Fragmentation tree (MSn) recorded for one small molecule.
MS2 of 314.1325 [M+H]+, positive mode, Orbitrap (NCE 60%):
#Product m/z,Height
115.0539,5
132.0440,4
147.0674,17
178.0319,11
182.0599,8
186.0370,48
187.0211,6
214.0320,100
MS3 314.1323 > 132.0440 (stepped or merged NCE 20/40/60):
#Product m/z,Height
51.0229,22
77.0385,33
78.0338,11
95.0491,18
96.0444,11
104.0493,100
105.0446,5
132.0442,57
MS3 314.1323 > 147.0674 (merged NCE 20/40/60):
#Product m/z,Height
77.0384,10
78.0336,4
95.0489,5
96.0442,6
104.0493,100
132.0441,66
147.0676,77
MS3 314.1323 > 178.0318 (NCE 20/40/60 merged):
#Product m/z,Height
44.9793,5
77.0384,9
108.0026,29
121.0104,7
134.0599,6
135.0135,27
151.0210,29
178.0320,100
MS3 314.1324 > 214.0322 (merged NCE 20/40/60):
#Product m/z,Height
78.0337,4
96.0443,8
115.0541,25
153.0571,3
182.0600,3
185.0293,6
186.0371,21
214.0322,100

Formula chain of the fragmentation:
C17H20N3OS+ -(C9H14N2S)-> C8H6NO+
C17H20N3OS+ -(C8H11N2S)-> C9H9NO+
C17H20N3OS+ -(C8H12N2)-> C9H8NOS+
C17H20N3OS+ -(C5H12N2)-> C12H8NOS+
Give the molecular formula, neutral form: C17H19N3OS. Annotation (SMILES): N1(C(=O)c2cccnc2Sc2ccccc2)CCN(C)CC1.
